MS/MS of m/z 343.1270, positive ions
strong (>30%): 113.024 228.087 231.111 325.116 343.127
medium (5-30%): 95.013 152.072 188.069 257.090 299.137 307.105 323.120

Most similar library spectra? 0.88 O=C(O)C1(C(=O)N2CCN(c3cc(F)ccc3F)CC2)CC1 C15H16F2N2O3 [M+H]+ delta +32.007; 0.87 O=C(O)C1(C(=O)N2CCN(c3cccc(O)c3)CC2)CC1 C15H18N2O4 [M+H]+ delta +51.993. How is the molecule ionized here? [M+H]+. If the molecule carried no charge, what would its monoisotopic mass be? 342.1191. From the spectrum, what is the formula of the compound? C16H17F3N2O3. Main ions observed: 325.116 C16H16F3N2O2+; 231.111 C11H14F3N2+; 113.024 C5H5O3+. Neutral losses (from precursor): H2O (water) to 325.116. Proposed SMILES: O=C(O)C1(C(=O)N2CCN(c3ccc(C(F)(F)F)cc3)CC2)CC1. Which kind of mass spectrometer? Bruker timsTOF Pro 2. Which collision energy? stepped 20/40/60 eV. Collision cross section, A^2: 174.2.
